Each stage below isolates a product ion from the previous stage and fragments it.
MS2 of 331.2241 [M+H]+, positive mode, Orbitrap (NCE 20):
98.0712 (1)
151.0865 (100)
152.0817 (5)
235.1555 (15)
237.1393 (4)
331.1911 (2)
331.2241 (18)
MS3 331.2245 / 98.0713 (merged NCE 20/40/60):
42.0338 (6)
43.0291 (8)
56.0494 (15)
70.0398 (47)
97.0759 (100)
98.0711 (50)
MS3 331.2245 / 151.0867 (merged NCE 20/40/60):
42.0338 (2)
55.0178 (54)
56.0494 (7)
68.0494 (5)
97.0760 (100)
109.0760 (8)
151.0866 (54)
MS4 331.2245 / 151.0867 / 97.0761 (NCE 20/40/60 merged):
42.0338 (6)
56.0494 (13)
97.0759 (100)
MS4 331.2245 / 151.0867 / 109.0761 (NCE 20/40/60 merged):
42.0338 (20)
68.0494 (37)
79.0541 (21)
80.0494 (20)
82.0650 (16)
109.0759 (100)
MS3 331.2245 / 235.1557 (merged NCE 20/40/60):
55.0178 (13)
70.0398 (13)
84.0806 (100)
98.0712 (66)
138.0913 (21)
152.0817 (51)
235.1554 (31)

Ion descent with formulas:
C17H27N6O+, minus C13H19N3O gives C4H8N3+
C17H27N6O+, minus C9H16N4 gives C8H11N2O+, minus C3H2O gives C5H9N2+
C17H27N6O+, minus C9H16N4 gives C8H11N2O+, minus C2H2O gives C6H9N2+
C17H27N6O+, minus C5H8N2 gives C12H19N4O+
{"formula": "C17H26N6O", "smiles": "CCn1cnnc1C1CCCCN1C(=O)CCn1nc(C)cc1C", "name": "3-(3,5-DIMETHYL-1H-PYRAZOL-1-YL)-1-[2-(4-ETHYL-4H-1,2,4-TRIAZOL-3-YL)PIPERIDIN-1-YL]PROPAN-1-ONE"}
